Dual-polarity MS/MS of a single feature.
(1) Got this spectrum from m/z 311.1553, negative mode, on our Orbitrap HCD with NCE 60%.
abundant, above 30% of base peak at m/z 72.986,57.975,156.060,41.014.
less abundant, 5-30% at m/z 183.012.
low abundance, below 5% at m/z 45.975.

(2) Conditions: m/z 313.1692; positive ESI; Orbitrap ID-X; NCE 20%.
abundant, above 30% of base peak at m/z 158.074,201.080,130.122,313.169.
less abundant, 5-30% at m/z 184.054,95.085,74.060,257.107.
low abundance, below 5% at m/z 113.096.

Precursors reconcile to 312.1626 from 311.1553 as [M-H]-; 312.1619 from 313.1692 as [M+H]+.
formula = C14H24N4O2S
fragments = from the [M+H]+ precursor, 201.080 C7H13N4OS+; 184.054 C7H10N3OS+; 158.074 C6H12N3S+; 130.122 C7H16NO+; 95.085 C7H11+
smiles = CC1(C)CC(NC(=O)Nc2nnc(C(C)(C)C)s2)CCO1
